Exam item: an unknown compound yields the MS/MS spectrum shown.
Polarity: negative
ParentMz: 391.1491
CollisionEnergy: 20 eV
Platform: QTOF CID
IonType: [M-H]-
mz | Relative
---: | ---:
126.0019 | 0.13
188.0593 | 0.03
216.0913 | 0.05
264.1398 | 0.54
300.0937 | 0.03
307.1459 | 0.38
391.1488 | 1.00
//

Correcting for [M-H]-, the parent compound comes out at 391.1491 + 1.0073 = 392.1564 Da.
Accurate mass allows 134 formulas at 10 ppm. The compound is C23H24N2O2S (+1.3 ppm, 13 rings plus double bonds).
Taking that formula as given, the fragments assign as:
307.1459 C19H19N2O2-, loss of C4H4S
264.1398 C18H18NO-, loss of C5H5NOS
216.0913 C12H12N2O2-, loss of C11H11S
126.0019 C5H4NOS-, loss of C18H19NO
Fragment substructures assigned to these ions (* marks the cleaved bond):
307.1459 *C(=O)NC(Cc1ccccc1)C(=O)NC(C)c1cccc(C)c1
264.1398 *C(Cc1ccccc1)C(=O)NC(C)c1cccc(C)c1
126.0019 *NC(=O)c1cccs1
We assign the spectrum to N-[(1S)-1-(3-methylphenyl)ethyl]-3-phenyl-2-[(thiophen-2-yl)formamido]propanamide, formula C23H24N2O2S, SMILES Cc1cccc(C(C)NC(=O)C(Cc2ccccc2)NC(=O)c2cccs2)c1.
Closely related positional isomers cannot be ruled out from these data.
